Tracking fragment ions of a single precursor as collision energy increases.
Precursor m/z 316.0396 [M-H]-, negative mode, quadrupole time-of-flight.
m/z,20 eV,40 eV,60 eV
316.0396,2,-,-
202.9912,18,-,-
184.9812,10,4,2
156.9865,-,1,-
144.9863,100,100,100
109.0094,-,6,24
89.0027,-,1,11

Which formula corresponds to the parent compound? C13H13ClFNO5
Please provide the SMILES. O=C(O)C1COCCN1C(=O)COc1ccc(F)cc1Cl
Compound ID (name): 4-[2-(2-chloro-4-fluorophenoxy)acetyl]morpholine-3-carboxylic acid
